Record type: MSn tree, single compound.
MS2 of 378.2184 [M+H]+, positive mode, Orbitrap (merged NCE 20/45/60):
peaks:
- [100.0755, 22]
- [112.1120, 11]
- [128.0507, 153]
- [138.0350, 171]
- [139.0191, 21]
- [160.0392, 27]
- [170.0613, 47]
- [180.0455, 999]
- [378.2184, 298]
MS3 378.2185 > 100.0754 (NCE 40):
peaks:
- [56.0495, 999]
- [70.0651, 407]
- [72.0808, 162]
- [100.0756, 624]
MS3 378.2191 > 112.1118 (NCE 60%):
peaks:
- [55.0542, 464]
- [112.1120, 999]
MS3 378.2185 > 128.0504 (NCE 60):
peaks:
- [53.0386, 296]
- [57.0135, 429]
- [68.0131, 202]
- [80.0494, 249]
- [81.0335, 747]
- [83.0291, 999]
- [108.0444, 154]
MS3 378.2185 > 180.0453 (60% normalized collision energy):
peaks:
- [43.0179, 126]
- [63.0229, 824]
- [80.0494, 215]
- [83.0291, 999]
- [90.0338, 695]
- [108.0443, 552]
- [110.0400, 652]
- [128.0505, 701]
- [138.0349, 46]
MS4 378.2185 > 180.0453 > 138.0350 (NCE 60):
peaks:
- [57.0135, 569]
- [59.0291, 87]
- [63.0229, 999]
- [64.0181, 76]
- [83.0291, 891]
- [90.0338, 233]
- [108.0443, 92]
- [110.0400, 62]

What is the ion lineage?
C20H29FN3O3+ -(C15H19FN2O2)-> C5H10NO+
C20H29FN3O3+ -(C13H15FN2O3)-> C7H14N+
C20H29FN3O3+ -(C11H22N2O)-> C9H7FNO2+ -(C2H2O)-> C7H5FNO+
{"formula": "C20H28FN3O3", "smiles": "CC(=O)Nc1cc(C(=O)N2CCC(CCN3CCOCC3)CC2)ccc1F"}
